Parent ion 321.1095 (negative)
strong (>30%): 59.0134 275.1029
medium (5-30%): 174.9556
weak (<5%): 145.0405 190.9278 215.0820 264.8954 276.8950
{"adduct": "[M+HCOO]-", "neutral_mass": "276.1110", "formula": "C14H16N2O4", "fragments": "275.1029 C14H15N2O4-, 145.0405 C8H5N2O-, 59.0134 C2H3O2-", "instrument": "Orbitrap ID-X", "collision_energy": "NCE 15%"}
